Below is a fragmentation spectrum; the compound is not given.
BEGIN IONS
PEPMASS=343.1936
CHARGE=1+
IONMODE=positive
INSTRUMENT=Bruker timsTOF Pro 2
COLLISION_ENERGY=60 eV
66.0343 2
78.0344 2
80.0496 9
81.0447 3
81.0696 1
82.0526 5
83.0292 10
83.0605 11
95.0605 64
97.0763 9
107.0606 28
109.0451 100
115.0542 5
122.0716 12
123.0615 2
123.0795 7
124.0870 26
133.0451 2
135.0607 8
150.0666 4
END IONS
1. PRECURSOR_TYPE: [M+H]+
2. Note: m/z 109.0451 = C7H6F+
3. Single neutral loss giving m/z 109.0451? C12H18N4O
4. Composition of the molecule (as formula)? C19H23FN4O
5. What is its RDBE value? 10
6. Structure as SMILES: Cc1nccc(CNC(=O)NC(c2ccccc2F)C2CCCC2)n1
